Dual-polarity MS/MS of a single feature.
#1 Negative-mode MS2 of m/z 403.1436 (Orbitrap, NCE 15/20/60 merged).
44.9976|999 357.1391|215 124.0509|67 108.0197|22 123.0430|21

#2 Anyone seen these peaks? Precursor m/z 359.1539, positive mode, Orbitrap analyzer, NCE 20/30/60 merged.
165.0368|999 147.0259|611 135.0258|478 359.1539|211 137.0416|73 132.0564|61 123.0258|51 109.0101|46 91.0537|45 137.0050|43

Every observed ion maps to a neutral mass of 358.1454 from 403.1436 as [M+HCOO]-; 358.1466 from 359.1539 as [M+H]+.
1. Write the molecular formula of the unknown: C18H22N4O2S
2. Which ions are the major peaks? from the [M+HCOO]- precursor, 124.0509 C5H6N3O-
3. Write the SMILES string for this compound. CCSc1ccccc1C(=O)N1CCC(n2cc(NC(C)=O)cn2)C1
